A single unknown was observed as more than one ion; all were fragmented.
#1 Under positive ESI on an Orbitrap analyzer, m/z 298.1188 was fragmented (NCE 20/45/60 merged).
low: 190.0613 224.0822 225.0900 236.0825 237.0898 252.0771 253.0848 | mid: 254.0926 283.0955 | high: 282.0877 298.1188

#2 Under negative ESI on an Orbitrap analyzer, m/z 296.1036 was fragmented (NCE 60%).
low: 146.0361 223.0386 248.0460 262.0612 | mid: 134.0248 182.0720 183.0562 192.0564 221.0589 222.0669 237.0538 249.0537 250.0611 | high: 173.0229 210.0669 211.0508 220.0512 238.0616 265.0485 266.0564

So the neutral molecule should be 297.1115 from 298.1188 as [M+H]+; 297.1109 from 296.1036 as [M-H]-.
FORMULA: C16H15N3O3
FRAGMENTS: from the [M-H]- precursor, 266.0564 C14H8N3O3-; 265.0485 C14H7N3O3-; 238.0616 C13H8N3O2-; 221.0589 C13H7N3O-; 220.0512 C13H6N3O-
NAME: JANEX-1
SMILES: COc1cc2ncnc(Nc3ccc(O)cc3)c2cc1OC
